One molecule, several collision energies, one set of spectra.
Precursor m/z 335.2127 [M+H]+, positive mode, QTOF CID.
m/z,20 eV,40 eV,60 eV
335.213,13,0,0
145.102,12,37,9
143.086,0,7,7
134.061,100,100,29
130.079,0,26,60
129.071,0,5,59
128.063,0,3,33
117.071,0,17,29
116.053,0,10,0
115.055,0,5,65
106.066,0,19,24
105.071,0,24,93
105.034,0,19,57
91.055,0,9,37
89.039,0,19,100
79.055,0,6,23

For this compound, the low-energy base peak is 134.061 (C8H8NO+) and the high-energy base peak is 89.039 (C7H5+).
- Can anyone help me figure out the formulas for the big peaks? 145.102 C11H13+, 134.061 C8H8NO+, 130.079 C10H10+, 129.071 C10H9+, 128.063 C10H8+, 117.071 C9H9+, 115.055 C9H7+, 106.066 C7H8N+
- MolecularFormula: C22H26N2O
- Give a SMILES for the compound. Cc1ccccc1C1CC(N(C(=O)c2ccc(CN)cc2)C2CC2)C1
